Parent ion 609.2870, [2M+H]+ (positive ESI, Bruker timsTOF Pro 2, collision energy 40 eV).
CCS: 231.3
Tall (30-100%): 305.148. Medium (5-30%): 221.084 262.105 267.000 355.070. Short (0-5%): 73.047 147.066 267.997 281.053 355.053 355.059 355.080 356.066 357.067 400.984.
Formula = C14H19F3N2O2
Groups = amide; lactam; pyrrolidine; trifluoromethyl
Smiles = C1C(C(=O)N2CC3CCCC3(C(F)(F)F)C2)CC(=O)N1C
